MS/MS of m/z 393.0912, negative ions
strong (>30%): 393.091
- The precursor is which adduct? [M-H]-
- Monoisotopic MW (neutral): 394.0987
- State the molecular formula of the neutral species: C21H18N2O4S
- how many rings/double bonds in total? 14
- Which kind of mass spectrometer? Orbitrap ID-X
- Energy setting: NCE 20%
